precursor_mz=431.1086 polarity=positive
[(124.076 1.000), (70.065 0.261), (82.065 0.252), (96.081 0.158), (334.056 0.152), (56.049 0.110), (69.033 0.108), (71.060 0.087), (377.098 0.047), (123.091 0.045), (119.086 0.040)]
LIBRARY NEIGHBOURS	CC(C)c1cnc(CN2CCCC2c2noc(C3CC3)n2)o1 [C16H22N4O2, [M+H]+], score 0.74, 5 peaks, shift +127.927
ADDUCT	[M+H]+
CANDIDATE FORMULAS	C21H17ClF2N4O2 (+1.2 ppm), C13H21ClF6N4OS (-3.6 ppm), C20H21ClF2O6 (+4.3 ppm); 148 CHNOPSFCl formulas within 5 ppm
FORMULA	C21H17ClF2N4O2
FRAGMENTS	124.076 C7H10NO+; 82.065 C5H8N+; 70.065 C4H8N+
SMILES	C=CC(=O)N1CCN(c2ncnc3c(F)c(-c4c(O)cccc4F)c(Cl)cc23)CC1
INSTRUMENT	Orbitrap ID-X
COLLISION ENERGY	45% (normalized)
